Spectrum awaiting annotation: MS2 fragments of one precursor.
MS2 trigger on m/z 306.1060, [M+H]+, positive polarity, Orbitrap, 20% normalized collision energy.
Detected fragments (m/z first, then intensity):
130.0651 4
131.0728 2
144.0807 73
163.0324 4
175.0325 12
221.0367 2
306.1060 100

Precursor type [M+H]+; M(neutral) = 306.1060 - 1.0073 = 305.0987 Da.
5 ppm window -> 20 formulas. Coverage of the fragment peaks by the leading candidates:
C12H14F3N3O3 0.0 ppm, 98%
C18H15N3S +0.2 ppm, 98%
C10H11N9O3 +0.8 ppm, 98%
C10H11N9O3 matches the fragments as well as C18H15N3S; still, the formula is C18H15N3S (+0.2 ppm, RDBE 13).
Product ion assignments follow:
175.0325 C9H7N2S+, loss of C9H9N
163.0324 C8H7N2S+, loss of C10H9N
144.0807 C10H10N+, loss of C8H6N2S
130.0651 C9H8N+, loss of C9H8N2S
Hit: 2-methyl-1-[(5-phenyl-1,3,4-thiadiazol-2-yl)methyl]-1H-indole, C18H15N3S, Cc1cc2ccccc2n1Cc1nnc(-c2ccccc2)s1
